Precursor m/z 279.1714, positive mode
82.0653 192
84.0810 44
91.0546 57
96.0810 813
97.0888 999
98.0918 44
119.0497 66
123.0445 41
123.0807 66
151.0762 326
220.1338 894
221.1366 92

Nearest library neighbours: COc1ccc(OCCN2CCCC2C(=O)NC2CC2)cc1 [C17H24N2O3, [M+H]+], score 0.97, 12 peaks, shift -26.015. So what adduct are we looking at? [M+H]+. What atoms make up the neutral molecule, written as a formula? C15H22N2O3. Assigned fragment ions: 220.1338 C13H18NO2+, 151.0762 C9H11O2+, 123.0807 C8H11O+, 119.0497 C8H7O+, 97.0888 C6H11N+, 96.0810 C6H10N+, 91.0546 C7H7+, 82.0653 C5H8N+. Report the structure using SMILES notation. COc1ccc(OCCN2CCCC2CC(N)=O)cc1. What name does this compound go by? 2-{1-[2-(4-methoxyphenoxy)ethyl]pyrrolidin-2-yl}acetamide. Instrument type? Bruker timsTOF Pro 2. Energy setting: 40 eV.
